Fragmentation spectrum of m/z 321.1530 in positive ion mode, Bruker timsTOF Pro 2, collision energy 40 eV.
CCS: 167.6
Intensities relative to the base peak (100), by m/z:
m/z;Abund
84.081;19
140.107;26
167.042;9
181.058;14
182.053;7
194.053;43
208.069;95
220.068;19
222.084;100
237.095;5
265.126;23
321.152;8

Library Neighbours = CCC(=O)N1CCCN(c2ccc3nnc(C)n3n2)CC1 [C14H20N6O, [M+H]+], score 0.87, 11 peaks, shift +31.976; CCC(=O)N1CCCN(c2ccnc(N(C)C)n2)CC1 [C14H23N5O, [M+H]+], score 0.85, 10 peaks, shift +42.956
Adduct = [M+H]+
Candidate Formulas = C16H18F2N4O (+2.7 ppm), C10H20N6O6 (+4.0 ppm), C12H24ClF3N2O2 (-6.6 ppm); 34 CHNOPSFCl formulas within 10 ppm
Formula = C16H18F2N4O
Fragments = 222.084 C11H10F2N3+, 208.069 C10H8F2N3+, 194.053 C9H6F2N3+
Smiles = CCC(=O)N1CCCN(c2ncnc3cc(F)c(F)cc23)CC1
